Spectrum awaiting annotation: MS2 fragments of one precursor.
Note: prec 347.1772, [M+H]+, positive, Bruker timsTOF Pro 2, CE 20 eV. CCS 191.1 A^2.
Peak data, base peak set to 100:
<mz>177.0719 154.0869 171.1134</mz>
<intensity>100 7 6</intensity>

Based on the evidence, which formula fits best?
C19H23FN2O3
SMILES:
C(CCC(=O)NC(C)c1oc2ccc(F)cc2c1C)NC(=O)C1CC1
